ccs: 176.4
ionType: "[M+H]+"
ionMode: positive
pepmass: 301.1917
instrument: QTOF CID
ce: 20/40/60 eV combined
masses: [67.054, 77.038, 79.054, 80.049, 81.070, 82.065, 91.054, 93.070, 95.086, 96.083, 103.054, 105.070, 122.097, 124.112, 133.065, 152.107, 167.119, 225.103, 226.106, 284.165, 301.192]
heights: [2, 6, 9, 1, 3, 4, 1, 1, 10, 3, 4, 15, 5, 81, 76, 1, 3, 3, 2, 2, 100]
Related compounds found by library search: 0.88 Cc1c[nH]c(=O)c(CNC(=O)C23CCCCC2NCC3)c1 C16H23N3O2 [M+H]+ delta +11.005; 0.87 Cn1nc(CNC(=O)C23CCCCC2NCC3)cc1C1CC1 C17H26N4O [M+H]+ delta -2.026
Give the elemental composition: C18H24N2O2
Fragment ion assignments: 133.065 C9H9O+; 124.112 C8H14N+; 105.070 C8H9+; 95.086 C7H11+; 79.054 C6H7+
Q: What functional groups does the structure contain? amide; secondary amine; benzene ring; pyrrolidine
Putative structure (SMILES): O=C(NCc1cccc2c1OCC2)C12CCCCC1NCC2
